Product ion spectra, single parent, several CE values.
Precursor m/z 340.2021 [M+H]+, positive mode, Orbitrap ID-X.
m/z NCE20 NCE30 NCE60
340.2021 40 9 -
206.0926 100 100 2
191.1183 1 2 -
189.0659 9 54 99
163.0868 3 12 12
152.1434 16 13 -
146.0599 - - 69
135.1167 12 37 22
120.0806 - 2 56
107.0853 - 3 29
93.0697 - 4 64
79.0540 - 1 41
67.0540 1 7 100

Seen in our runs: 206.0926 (C10H12N3O2+) tops the low-energy scan, 67.0540 (C5H7+) tops the high-energy scan.
Fragments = 206.0926 C10H12N3O2+; 189.0659 C10H9N2O2+; 163.0868 C9H11N2O+; 152.1434 C10H18N+; 146.0599 C9H8NO+; 135.1167 C10H15+; 120.0806 C8H10N+; 107.0853 C8H11+
Formula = C20H25N3O2
Smiles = O=C(Nc1ccc2c(c1)C(=O)NCC2)NC1CC2CC1C1CCCC21
